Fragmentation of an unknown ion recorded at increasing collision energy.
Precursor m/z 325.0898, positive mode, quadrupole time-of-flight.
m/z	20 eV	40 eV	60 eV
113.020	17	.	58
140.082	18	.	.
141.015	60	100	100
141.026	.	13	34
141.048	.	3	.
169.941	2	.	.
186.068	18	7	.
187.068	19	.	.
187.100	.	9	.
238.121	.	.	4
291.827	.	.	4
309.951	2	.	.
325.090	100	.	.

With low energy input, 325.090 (C17H11F2N4O+) is the prominent product ion; with high energy input, 141.015 (C7H3F2O+) is.
{"adduct": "[M+H]+", "formula": "C17H10F2N4O", "smiles": "N#Cc1ccc(-n2nccc2NC(=O)c2ccc(F)cc2F)cc1", "name": "N-[1-(4-cyanophenyl)-1H-pyrazol-5-yl]-2,4-difluorobenzamide"}
